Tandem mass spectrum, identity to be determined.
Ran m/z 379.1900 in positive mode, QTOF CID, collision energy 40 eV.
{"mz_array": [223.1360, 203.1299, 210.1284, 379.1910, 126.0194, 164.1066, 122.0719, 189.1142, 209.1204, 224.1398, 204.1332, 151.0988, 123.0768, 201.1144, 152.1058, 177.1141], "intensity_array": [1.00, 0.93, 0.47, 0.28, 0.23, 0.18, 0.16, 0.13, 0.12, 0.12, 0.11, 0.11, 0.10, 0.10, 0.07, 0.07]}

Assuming [M+H]+, what neutral mass results? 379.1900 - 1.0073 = 378.1827 Da.
Formula: C17H23FN6O3, +3.1 ppm, RDBE 9 (one of 79 candidates at 10 ppm).
The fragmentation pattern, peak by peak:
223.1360 C11H16FN4+, loss of C6H8N2O3
209.1204 C10H14FN4+, loss of C7H10N2O3
126.0194 C5H4NO3+, loss of C12H20FN5
Candidate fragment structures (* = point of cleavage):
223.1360 *CC1CC(F)CN1c1ccnc(N(C)C)n1
209.1204 *C1CC(F)CN1c1ccnc(N(C)C)n1
126.0194 *C(=O)c1cc(OC)no1
Hence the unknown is COc1cc(C(=O)N(C)CC2CC(F)CN2c2ccnc(N(C)C)n2)on1, corresponding to C17H23FN6O3.
